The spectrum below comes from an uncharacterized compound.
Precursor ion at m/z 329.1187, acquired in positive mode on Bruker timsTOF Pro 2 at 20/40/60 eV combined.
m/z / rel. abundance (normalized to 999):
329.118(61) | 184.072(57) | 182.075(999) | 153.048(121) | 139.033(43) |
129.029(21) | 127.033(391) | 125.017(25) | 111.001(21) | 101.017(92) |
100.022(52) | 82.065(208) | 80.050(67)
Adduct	[M+H]+
Formula	C15H16N6OS
Smiles	c1ccnc(-c2noc(CN3CCN(c4nccs4)CC3)n2)c1
Name	1-{[3-(pyridin-2-yl)-1,2,4-oxadiazol-5-yl]methyl}-4-(1,3-thiazol-2-yl)piperazine
